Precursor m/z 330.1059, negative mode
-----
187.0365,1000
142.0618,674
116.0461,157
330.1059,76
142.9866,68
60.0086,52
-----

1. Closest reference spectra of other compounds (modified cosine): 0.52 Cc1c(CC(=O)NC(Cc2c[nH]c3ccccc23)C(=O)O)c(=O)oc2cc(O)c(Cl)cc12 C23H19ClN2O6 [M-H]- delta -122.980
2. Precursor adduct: [M-H]-
3. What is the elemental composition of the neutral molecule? C12H21N5O2S2
4. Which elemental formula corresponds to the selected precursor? C12H20N5O2S2-
5. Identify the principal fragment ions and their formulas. 187.0365 C7H11N2S2-; 142.0618 C5H8N3O2-; 116.0461 C3H6N3O2-
6. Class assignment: Azoles / Thiazoles
7. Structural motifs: tertiary amine, nitro, thioether, thiazole
8. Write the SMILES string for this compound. CNC(=C[N+](=O)[O-])NCCSCc1csc(CN(C)C)n1
9. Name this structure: Axid Ar
10. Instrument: Orbitrap ID-X
11. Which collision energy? NCE 20
